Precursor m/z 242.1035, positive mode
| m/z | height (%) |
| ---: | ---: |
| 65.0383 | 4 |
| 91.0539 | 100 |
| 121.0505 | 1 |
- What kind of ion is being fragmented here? [M+H]+
- Possible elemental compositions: C8H16FNO6 (+0.2 ppm), C12H11N5O (-0.6 ppm), C12H19NS2 (+1.4 ppm), C7H11F4N5 (+4.8 ppm), C11H15NO5 (+5.0 ppm); 6 CHNOPSFCl formulas within 5 ppm
- Top-ranked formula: C12H11N5O
- What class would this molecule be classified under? Purines and purine derivatives
- Molecular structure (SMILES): Nc1nc(OCc2ccccc2)c2[nH]cnc2n1
- Proper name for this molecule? o6-benzylguanine
- Instrument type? Orbitrap ID-X
- CE: NCE 60%
